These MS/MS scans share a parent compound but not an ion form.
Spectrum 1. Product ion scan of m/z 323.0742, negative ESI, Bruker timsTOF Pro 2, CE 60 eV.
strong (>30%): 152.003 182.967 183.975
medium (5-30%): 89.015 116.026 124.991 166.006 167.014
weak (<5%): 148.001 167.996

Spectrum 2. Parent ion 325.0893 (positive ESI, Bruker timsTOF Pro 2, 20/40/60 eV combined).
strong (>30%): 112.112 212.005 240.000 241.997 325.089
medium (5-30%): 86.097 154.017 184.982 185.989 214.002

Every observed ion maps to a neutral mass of 324.0815 from 323.0742 as [M-H]-, 324.0820 from 325.0893 as [M+H]+.
Composition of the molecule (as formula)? C14H17ClN4OS. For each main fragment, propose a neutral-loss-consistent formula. from the [M+H]+ precursor, 240.000 C9H7ClN3OS+, 212.005 C8H7ClN3S+, 154.017 C6H5ClN3+, 112.112 C7H14N+, 86.097 C5H12N+. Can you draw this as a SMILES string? CC(Sc1nc2ncc(Cl)cc2[nH]1)C(=O)NC1CCCC1. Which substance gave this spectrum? 2-({6-chloro-1H-imidazo[4,5-b]pyridin-2-yl}sulfanyl)-N-cyclopentylpropanamide.
